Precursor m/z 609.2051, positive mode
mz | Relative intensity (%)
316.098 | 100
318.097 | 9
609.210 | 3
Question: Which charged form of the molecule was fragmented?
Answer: [2M+Na]+
Question: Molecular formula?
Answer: C15H19NO3S
Question: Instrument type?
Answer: Bruker timsTOF Pro 2
Question: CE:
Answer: 20/40/60 eV combined
Question: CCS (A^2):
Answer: 244.1
